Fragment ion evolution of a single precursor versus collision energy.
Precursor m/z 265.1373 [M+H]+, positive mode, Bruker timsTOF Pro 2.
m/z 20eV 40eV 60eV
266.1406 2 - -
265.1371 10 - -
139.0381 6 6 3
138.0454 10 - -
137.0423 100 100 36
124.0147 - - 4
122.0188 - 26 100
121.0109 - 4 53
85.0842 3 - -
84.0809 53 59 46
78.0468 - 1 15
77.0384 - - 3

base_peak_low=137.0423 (C8H9S+); base_peak_high=122.0188 (C7H6S+)
Base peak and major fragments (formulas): 137.0423 C8H9S+; 122.0188 C7H6S+; 121.0109 C7H5S+; 84.0809 C5H10N+; 78.0468 C6H6+. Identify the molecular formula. C14H20N2OS. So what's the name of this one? (2S)-N-{[4-(methylsulfanyl)phenyl]methyl}piperidine-2-carboxamide. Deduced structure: CSc1ccc(CNC(=O)C2CCCCN2)cc1.
